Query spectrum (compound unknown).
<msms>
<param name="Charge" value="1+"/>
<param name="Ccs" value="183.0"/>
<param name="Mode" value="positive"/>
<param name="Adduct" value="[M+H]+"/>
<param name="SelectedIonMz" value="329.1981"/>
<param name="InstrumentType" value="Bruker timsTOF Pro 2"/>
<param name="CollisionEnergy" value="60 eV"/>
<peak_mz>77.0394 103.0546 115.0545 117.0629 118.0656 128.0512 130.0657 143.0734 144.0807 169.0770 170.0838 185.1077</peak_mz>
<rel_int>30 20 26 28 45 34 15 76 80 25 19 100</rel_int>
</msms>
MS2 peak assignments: 185.1077 C12H13N2+; 170.0838 C11H10N2+; 169.0770 C11H9N2+; 77.0394 C6H5+. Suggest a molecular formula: C18H24N4O2. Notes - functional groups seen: amide; secondary amine; benzene ring; morpholine; pyrazole. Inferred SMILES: Cc1nn(-c2ccccc2)c(C)c1CNC(=O)C1NCCOC1C.
